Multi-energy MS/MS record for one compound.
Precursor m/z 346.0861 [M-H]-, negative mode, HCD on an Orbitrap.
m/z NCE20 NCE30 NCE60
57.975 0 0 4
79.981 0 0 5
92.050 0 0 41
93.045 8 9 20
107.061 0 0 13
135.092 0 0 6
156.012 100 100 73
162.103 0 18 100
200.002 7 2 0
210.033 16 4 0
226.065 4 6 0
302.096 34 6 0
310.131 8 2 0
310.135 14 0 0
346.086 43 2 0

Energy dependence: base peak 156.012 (C6H6NO2S-) at low CE -> 162.103 (C9H12N3-) at high CE.
Determine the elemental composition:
C16H17N3O4S
What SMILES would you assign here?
Cc1ncc2c(n1)CCC(NS(=O)(=O)c1cccc(C(=O)O)c1)C2
